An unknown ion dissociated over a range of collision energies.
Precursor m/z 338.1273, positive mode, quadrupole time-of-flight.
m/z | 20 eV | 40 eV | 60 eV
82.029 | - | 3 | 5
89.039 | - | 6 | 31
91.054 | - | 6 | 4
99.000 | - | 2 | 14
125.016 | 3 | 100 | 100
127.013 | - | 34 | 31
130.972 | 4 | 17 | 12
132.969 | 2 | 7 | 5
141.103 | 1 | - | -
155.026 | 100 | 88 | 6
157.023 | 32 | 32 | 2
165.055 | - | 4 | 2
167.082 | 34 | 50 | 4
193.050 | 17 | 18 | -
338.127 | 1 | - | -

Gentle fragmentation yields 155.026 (C8H8ClO+) as the main ion, while stronger fragmentation makes 125.016 (C7H6Cl+) the main ion.
adduct	[M+H]+
fragments	167.082 C8H11N2O2+, 155.026 C8H8ClO+, 125.016 C7H6Cl+, 99.000 C5H4Cl+, 89.039 C7H5+
formula	C16H20ClN3O3
smiles	COc1cc(Cl)ccc1CNC(=O)NCc1cc(C(C)C)no1
